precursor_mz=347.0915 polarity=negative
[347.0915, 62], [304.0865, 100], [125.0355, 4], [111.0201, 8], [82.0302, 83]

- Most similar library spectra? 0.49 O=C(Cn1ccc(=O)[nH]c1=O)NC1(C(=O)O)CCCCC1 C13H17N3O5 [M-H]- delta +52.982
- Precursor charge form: [M-H]-
- Provide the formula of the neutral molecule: C16H17ClN4O3
- Assign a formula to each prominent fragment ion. 125.0355 C5H5N2O2-; 111.0201 C4H3N2O2-; 82.0302 C4H4NO-
- Double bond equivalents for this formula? 10
- What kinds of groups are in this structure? amide, aniline nitrogen, benzene ring, pyrrolidine, pyrimidine, aryl chloride
- Molecular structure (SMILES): O=C(Cn1ccc(=O)[nH]c1=O)NC1CCN(c2cccc(Cl)c2)C1
- Instrument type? Bruker timsTOF Pro 2
- CE: stepped 20/40/60 eV
- Collision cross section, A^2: 186.3
